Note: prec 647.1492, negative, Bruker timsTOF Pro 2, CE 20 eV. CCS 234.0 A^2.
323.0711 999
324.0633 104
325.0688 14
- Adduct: [2M-H]-
- Uncharged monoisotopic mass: 324.0780
- Suggest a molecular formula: C14H16N2O5S
- Can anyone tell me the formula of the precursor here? C28H31N4O10S2-
